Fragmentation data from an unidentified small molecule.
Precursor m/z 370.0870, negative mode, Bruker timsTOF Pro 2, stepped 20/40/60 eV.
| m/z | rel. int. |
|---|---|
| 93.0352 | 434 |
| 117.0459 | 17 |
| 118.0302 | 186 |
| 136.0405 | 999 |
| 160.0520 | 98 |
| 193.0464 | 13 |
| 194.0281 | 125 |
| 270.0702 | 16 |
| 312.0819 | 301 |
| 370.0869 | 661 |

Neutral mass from [M-H]-: 370.0870 + 1.0073 = 371.0943 Da.
Mass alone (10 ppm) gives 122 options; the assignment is C18H17N3O4S, error +0.8 ppm, RDBE 12.
Explaining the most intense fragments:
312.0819 C16H14N3O2S-, loss of C2H2O2
136.0405 C7H6NO2-, loss of C11H10N2O2S
118.0302 C7H4NO-, loss of C11H12N2O3S
93.0352 C6H5O-, loss of C12H11N3O3S
Product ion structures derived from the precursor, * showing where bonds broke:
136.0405 *Oc1ccc(C(N)=O)cc1
118.0302 *c1ccc(C(N)=O)cc1
93.0352 *c1cc(C)oc1C
Result: 4-({[4-(2,5-dimethylfuran-3-yl)-1,3-thiazol-2-yl]carbamoyl}methoxy)benzamide | C18H17N3O4S | Cc1cc(-c2csc(NC(=O)COc3ccc(C(N)=O)cc3)n2)c(C)o1
